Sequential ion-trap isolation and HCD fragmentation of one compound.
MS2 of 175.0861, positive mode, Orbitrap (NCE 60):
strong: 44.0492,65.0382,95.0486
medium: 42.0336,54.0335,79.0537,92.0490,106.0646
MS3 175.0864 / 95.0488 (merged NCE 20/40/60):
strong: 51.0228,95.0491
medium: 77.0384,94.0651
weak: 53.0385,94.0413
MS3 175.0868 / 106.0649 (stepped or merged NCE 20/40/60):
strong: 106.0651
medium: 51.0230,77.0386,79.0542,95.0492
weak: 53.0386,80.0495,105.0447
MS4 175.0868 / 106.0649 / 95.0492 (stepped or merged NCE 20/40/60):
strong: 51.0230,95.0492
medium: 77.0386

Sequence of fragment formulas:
C10H11N2O+, minus C3H3NO gives C7H8N+
{"adduct": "[M+H]+", "formula": "C10H10N2O", "smiles": "CC1=NN(c2ccccc2)C(=O)C1", "name": "edaravone", "reported_from": "Homo sapiens"}
